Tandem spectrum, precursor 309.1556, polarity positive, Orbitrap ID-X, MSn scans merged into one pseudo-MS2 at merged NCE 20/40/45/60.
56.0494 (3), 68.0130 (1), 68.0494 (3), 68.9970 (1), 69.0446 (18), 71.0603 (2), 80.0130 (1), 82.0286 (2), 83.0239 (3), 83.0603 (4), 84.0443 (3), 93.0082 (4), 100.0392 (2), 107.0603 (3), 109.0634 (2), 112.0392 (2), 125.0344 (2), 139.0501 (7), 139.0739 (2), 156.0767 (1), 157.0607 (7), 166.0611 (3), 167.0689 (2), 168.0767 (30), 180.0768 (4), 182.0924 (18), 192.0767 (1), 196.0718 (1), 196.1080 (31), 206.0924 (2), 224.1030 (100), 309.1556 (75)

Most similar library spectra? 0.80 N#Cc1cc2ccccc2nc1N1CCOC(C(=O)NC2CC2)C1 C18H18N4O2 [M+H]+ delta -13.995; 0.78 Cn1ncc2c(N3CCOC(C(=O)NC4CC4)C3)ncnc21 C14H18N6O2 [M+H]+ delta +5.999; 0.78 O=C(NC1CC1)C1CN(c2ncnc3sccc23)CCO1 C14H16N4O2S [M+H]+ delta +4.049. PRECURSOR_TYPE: [M+H]+. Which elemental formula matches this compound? C14H20N4O4. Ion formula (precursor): C14H21N4O4+. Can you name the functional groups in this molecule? amide, methoxy, morpholine, pyrimidine. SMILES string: COc1cc(OC)nc(N2CCOC(C(=O)NC3CC3)C2)n1.
